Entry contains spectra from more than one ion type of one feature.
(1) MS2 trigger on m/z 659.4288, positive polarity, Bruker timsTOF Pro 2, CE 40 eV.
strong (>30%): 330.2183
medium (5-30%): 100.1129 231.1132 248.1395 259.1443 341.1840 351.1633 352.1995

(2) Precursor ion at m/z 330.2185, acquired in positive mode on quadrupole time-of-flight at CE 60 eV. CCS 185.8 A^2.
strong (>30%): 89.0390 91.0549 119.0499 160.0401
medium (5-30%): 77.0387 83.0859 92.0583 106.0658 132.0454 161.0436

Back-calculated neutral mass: 329.2108 from 659.4288 as [2M+H]+, 329.2112 from 330.2185 as [M+H]+.
Q: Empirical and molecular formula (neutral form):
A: C19H27N3O2
Q: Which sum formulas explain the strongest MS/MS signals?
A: from the [2M+H]+ precursor, 330.2183 C19H28N3O2+, 259.1443 C15H19N2O2+, 248.1395 C13H18N3O2+, 231.1132 C13H15N2O2+, 100.1129 C6H14N+
Q: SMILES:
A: O=C(NCc1cccc(C(=O)N2CCCC2)c1)NC1CCCCC1
